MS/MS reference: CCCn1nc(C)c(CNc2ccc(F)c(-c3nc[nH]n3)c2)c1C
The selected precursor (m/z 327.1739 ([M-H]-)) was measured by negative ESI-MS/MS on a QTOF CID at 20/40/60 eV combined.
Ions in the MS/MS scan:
Weak (≤ 5 %): m/z 157.052 [C8H5N4-] / 135.036
Medium (5–30 %): m/z 149.040 / 121.033 [C7H4FN-]
Strong (> 30 %): m/z 327.174 [C17H20FN6-] / 176.050
